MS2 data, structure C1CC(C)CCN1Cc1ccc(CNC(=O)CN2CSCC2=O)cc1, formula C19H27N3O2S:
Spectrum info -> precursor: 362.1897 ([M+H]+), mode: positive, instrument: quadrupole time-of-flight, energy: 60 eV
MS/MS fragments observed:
88.022 (100, C3H6NS+), 116.017 (31, C4H6NOS+), 132.082 (20, C9H10N+), 119.073 (19, C8H9N+), 91.054 (19, C7H7+), 105.070 (16, C8H9+), 118.066 (8, C8H8N+), 115.053 (4, C9H7+), 117.059 (3), 160.076 (3, C10H10NO+), 146.060 (3, C9H8NO+), 98.095 (3, C6H12N+)
Ion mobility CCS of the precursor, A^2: 182.5
